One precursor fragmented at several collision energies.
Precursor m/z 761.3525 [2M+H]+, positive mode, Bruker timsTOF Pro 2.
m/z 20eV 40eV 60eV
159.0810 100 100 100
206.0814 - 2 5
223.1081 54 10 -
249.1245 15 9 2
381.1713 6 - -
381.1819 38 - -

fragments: 381.1819 C22H25N2O4+; 249.1245 C13H17N2O3+; 223.1081 C11H15N2O3+; 159.0810 C11H11O+
formula: C22H24N2O4
smiles: CNC(=O)COc1cccc(CC(=O)NC(C)c2oc3ccccc3c2C)c1
name: N-methyl-2-[3-({[(1S)-1-(3-methyl-1-benzofuran-2-yl)ethyl]carbamoyl}methyl)phenoxy]acetamide
